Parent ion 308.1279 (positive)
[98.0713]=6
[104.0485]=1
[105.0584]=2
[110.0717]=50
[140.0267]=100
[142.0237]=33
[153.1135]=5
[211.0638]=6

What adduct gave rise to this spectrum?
[M+H]+
Neutral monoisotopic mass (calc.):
307.1200
State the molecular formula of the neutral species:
C14H18ClN5O
Structural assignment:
Cc1nnc(CN(C)CC(=O)Nc2ccc(Cl)cc2)n1C
Instrument:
Bruker timsTOF Pro 2
CE:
40 eV
Collision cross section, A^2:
178.6
